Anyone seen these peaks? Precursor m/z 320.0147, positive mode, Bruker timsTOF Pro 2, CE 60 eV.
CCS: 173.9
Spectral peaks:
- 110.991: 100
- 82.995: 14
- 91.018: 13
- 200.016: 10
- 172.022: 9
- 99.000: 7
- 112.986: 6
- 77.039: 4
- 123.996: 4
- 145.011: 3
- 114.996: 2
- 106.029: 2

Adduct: [M+H]+. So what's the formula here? C15H10ClNO3S. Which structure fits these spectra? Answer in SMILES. C#CCOC(=O)c1ccc(Cl)c(NC(=O)c2cccs2)c1.
